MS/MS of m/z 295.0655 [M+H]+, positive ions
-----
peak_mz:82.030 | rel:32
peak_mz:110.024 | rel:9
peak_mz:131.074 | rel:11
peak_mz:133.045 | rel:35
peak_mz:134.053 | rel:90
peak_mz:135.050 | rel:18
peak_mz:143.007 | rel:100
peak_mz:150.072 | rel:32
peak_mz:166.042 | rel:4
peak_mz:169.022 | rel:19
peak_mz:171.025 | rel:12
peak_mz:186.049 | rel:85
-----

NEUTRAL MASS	294.0571
CANDIDATE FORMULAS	C9H9F3N4O4 (+2.2 ppm), C14H12ClFN2O2 (+3.7 ppm), C12H14N4OS2 (-9.1 ppm); 60 CHNOPSFCl formulas within 10 ppm
FORMULA	C14H12ClFN2O2
FRAGMENTS	186.049 C9H10ClFN+; 143.007 C7H5ClF+; 134.053 C9H7F+
SMILES	O=C(Cc1ccon1)NC1CC1c1c(F)cccc1Cl
INSTRUMENT	Bruker timsTOF Pro 2
COLLISION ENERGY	40 eV
